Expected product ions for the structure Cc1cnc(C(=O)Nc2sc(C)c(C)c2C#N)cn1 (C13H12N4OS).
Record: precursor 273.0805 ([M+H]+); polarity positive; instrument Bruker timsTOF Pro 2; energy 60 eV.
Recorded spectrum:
intense (>30%) | 66.0346, 93.0455 [C5H5N2+], 94.0528 [C5H6N2+]
faint (<5%) | 92.0507, 99.0276, 110.0065, 126.0370 [C6H8NS+], 151.0319 [C7H7N2S+]
Ion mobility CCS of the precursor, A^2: 163.9
